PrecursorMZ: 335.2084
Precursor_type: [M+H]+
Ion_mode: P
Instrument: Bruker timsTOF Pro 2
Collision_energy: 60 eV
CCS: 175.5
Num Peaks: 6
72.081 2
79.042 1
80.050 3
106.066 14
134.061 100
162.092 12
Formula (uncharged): C17H26N4O3
Structural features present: amide, primary amine, pyridine
Please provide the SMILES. CC(C)C(N)C(=O)NCC(=O)NC1CCCOC1c1ccncc1
